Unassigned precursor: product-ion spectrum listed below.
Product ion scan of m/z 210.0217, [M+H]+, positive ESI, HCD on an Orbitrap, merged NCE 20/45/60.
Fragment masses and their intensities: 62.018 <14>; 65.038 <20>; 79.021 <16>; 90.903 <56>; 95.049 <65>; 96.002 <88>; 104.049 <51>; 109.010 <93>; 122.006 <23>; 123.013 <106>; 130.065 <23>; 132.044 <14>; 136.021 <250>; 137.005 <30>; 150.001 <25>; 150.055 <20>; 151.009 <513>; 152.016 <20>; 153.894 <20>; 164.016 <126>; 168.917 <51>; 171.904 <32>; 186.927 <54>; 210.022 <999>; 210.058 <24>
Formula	C9H7NO3S
Smiles	c1cccc2c(=O)sn(CC(=O)O)c12
